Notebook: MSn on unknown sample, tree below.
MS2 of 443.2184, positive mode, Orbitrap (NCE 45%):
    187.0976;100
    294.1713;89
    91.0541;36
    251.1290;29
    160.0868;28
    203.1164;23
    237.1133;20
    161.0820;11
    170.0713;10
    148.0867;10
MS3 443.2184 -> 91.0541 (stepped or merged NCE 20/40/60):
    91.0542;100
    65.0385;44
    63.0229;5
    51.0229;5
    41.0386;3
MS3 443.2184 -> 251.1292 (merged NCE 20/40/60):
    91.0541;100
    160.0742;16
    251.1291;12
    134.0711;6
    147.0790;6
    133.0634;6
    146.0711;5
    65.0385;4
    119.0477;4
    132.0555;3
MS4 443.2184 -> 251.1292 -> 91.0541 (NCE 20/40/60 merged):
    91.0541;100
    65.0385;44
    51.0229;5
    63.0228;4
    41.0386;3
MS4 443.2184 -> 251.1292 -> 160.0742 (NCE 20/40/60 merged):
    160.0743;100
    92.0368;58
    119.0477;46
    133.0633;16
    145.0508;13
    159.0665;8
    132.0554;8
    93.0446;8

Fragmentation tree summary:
C25H27N6O2+ -(C18H20N6O2)-> C7H7+
C25H27N6O2+ -(C10H12N2O2)-> C15H15N4+ -(C8H8N4)-> C7H7+
C25H27N6O2+ -(C10H12N2O2)-> C15H15N4+ -(C7H7)-> C8H8N4+
{"adduct": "[M+H]+", "formula": "C25H26N6O2", "smiles": "COc1ccc(NC(=O)N2CCC3(C2)Nc2cccnc2N=C3NCc2ccccc2)cc1"}
